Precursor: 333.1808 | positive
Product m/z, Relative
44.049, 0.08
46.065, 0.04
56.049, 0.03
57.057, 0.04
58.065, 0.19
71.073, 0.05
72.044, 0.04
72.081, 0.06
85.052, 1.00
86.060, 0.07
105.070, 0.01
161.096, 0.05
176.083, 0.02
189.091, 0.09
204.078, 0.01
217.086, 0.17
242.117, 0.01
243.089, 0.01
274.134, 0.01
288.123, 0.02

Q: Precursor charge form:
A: [M+H]+
Q: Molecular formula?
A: C18H24N2O4
Q: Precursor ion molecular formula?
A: C18H25N2O4+
Q: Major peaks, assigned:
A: 217.086 C13H13O3+; 189.091 C12H13O2+; 86.060 C4H8NO+; 85.052 C4H7NO+; 72.081 C4H10N+; 71.073 C4H9N+; 58.065 C3H8N+; 44.049 C2H6N+
Q: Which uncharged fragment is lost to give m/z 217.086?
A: C5H12N2O
Q: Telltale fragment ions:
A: 58.065 = dimethyliminium
Q: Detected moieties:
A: amide; tertiary amine; benzene ring
Q: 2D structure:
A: Cc1c(C)c2ccc(OCC(=O)NCCN(C)C)c(C)c2oc1=O
Q: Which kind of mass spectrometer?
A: Orbitrap ID-X
Q: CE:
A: NCE 60%
